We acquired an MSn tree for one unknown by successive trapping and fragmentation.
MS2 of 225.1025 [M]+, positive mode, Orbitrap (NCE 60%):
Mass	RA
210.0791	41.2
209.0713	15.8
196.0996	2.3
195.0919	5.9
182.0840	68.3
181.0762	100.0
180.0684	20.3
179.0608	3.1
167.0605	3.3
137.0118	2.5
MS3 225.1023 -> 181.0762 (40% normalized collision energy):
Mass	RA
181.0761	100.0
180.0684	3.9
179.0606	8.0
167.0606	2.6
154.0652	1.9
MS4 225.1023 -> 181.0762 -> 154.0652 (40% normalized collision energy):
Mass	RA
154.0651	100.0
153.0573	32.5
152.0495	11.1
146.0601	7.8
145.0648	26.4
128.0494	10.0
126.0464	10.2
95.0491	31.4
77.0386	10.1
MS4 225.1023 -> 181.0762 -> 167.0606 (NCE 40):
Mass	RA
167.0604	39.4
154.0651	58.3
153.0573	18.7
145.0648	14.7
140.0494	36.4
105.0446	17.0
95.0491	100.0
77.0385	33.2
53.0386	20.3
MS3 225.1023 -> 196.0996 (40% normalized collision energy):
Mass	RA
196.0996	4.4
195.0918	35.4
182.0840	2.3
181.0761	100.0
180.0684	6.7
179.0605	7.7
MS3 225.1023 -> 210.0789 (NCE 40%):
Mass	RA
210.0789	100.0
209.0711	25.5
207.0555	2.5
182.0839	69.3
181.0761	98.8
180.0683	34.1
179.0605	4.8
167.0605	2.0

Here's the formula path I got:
C14H13N2O+ -(C2H4O)-> C12H9N2+ -(CHN)-> C11H8N+
C14H13N2O+ -(C2H4O)-> C12H9N2+ -(CH2)-> C11H7N2+
C14H13N2O+ -(CHO)-> C13H12N2+
C14H13N2O+ -(CH3)-> C13H10N2O+
FORMULA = C14H13N2O+
SMILES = COc1cccc2c1nc1ccccc1[n+]2C
NAME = 1-methoxy-5-methylphenazin-5-ium
